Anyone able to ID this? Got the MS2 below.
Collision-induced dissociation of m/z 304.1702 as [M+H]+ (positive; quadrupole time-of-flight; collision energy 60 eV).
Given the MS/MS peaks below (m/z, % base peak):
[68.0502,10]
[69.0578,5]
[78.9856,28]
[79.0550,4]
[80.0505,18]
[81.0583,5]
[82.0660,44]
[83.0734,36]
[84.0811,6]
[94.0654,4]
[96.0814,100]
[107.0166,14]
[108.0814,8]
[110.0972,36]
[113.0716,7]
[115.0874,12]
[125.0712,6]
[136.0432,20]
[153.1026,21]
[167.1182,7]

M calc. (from [M+H]+): 304.1702 - 1.0073 = 303.1629 Da
21 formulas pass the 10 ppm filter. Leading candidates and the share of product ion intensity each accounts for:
C11H19F2N7O +3.3 ppm, 93%
C11H22FN7S -4.0 ppm, 86%
C13H25N3O3S +4.2 ppm, 100%
C14H18FN7 +7.1 ppm, 86%
C10H21N7O4 -8.5 ppm, 84%
No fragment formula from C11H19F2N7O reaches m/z 78.9856, yet C13H25N3O3S explains it as CH3O2S+.
Taking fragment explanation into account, C13H25N3O3S ranks highest (+4.2 ppm; RDBE 3).
Main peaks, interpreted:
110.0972 C7H12N+, loss of C6H14N2O3S
96.0814 C6H10N+, loss of C7H16N2O3S
83.0734 C5H9N+, loss of C8H17N2O3S
82.0660 C5H8N+, loss of C8H18N2O3S
78.9856 CH3O2S+, loss of C12H23N3O
Match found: C13H25N3O3S / C1(=O)N(CC)CCN1C1CCN(CCS(C)(=O)=O)CC1
